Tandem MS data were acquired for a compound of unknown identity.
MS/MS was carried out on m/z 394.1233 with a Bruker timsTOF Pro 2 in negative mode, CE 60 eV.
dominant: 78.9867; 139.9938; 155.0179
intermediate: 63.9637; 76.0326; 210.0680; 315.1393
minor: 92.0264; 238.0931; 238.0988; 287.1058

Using [M-H]-, the arithmetic 394.1233 + 1.0073 gives 395.1306 Da for M.
10 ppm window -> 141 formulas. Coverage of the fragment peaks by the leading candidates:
C13H23ClFN7O2S -0.2 ppm, 100%
C21H21N3O3S +0.5 ppm, 100%
C11H19F2N9O3S +1.6 ppm, 100%
C18H22FN3O4S -2.4 ppm, 100%
Coverage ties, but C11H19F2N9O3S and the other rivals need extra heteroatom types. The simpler C21H21N3O3S is right (+0.5 ppm; RDBE 13).
Interpreting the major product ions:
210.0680 C12H8N3O-, loss of C9H12O2S
155.0179 C7H7O2S-, loss of C14H13N3O
78.9867 CH3O2S-, loss of C20H17N3O
76.0326 C6H4-, loss of C15H16N3O3S
63.9637 O2S-, loss of C21H20N3O
Here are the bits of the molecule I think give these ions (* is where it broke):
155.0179 *c1ccc(S(C)(=O)=O)cc1
78.9867 *S(C)(=O)=O
Record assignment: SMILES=c1cc(C(=O)Nc2ccc(-c3cn4c(n3)CCCC4)cc2)ccc1S(C)(=O)=O; formula=C21H21N3O3S
